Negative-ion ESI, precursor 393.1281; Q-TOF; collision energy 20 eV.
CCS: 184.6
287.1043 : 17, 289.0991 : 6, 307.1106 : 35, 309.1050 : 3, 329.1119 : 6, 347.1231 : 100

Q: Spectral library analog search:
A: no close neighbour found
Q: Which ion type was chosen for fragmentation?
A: [M+HCOO]-
Q: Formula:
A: C15H19F3N2O4
Q: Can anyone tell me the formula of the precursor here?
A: C16H20F3N2O6-
Q: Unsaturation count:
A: 6
Q: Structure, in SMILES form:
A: CCc1occ(C(F)(F)F)c1C(=O)N1CC(O)C(CC(=O)NC)C1
